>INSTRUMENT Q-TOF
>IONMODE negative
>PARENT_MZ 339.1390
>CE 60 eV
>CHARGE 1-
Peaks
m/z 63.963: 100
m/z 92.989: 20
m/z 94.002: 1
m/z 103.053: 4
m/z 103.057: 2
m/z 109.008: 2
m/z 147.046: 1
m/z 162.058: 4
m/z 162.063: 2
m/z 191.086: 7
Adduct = [M-H]-
Neutral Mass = 340.1457
Formula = C16H24N2O4S
Fragments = 191.086 C7H15N2O2S-; 162.058 C6H12NO2S-; 103.053 C8H7-; 92.989 CH3NO2S-; 63.963 O2S-
Smiles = CN(C(Cc1ccccc1)C(=O)O)S(=O)(=O)N1CCCCCC1
